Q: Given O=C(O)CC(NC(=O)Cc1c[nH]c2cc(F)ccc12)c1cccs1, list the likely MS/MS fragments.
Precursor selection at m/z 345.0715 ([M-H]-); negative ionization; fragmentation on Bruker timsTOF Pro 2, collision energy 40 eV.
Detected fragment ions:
(109.012 1.000),
(170.028 0.542) [C7H8NO2S-],
(148.057 0.422) [C9H7FN-],
(126.038 0.299) [C6H8NS-],
(146.041 0.293) [C9H5FN-],
(191.063 0.066) [C10H8FN2O-],
(174.034 0.024)
